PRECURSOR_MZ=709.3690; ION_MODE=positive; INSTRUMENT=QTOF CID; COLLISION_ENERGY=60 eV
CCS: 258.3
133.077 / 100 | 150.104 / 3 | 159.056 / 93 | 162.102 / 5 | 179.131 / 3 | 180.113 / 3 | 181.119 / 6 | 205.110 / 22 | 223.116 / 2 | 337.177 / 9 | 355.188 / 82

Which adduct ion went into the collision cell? [2M+H]+. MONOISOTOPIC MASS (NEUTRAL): 354.1804. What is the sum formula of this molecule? C18H22N6O2. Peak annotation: 355.188 C18H23N6O2+; 159.056 C9H7N2O+; 133.077 C8H9N2+. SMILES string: Cc1ccc2ncc(C(=O)NCC3CC(c4nncn4C)CC3O)n2c1.
